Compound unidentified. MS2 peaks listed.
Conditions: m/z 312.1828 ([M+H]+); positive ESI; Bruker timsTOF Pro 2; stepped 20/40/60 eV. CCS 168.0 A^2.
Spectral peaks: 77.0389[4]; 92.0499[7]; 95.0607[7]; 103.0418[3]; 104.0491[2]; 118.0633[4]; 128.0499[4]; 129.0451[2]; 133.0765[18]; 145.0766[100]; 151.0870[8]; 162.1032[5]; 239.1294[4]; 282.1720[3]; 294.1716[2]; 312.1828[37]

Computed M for [M+H]+: 312.1828 - 1.0073 = 311.1755
Within 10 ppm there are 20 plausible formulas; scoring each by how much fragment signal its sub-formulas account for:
C14H22FN5O2 -0.7 ppm, 91%
C15H26N3O2P -2.4 ppm, 88%
C17H21N5O +2.9 ppm, 96%
best_formula=C17H21N5O ppm_error=+2.9 rdbe=10
Going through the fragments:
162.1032 C9H12N3+, loss of C8H10N2O
151.0870 C8H11N2O+, loss of C9H11N3
145.0766 C9H9N2+, loss of C8H13N3O
133.0765 C8H9N2+, loss of C9H13N3O
95.0607 C5H7N2+, loss of C12H15N3O
92.0499 C6H6N+, loss of C11H16N4O
77.0389 C6H5+, loss of C11H17N5O; phenyl
Fragment-to-structure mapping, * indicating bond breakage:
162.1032 *NCc1nc2ccccc2n1C
151.0870 *C1CCOC1c1ccnn1C
145.0766 *Cc1nc2ccccc2n1C
133.0765 *c1nc2ccccc2n1C
In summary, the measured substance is Cn1nccc1C1OCCC1NCc1nc2ccccc2n1C, of composition C17H21N5O.
